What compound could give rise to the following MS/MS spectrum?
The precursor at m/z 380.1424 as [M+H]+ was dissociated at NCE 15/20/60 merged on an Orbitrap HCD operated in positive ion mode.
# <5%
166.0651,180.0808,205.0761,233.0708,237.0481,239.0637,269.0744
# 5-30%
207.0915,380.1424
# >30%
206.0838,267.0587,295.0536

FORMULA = C21H21N3O2S
SMILES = c1cccc2c(-n3ccnc(SCC(=O)NC4CCCC4)c3=O)cccc12
